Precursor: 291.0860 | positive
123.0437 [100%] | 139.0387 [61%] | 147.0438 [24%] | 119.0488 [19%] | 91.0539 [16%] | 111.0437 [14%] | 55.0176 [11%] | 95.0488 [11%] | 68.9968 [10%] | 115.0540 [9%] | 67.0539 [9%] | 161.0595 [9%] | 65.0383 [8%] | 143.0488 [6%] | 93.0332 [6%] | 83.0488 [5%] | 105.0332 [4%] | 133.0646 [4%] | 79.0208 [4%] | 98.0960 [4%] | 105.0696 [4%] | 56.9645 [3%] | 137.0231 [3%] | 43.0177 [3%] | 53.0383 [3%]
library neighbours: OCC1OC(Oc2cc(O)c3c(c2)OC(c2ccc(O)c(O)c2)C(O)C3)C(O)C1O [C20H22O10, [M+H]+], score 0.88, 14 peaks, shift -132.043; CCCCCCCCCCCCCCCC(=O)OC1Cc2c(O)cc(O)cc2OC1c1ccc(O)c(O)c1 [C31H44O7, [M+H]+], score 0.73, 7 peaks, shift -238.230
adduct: [M+H]+
formula: C15H14O6
fragments: 147.0438 C9H7O2+; 139.0387 C7H7O3+; 123.0437 C7H7O2+; 119.0488 C8H7O+; 91.0539 C7H7+
np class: Shikimates and Phenylpropanoids; Flavonoids
smiles: Oc1cc(O)c2c(c1)OC(c1ccc(O)c(O)c1)C(O)C2
name: (+)-catechin
reported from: Camellia sinensis, Vitis vinifera and others
instrument: Orbitrap ID-X
collision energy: NCE 60%
